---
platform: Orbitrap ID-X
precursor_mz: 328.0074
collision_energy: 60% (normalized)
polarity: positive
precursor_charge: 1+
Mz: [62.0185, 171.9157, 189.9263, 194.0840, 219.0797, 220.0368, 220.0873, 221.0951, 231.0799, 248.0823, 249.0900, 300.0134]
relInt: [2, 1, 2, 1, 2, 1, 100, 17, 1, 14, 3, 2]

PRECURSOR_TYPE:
[M+H]+
Give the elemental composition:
C15H10BrN3O
Structure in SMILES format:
c1c(Br)ccc2[nH]c3c(c12)CC(=O)Nc1cccnc1-3
What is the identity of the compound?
1-Azakenpaullone
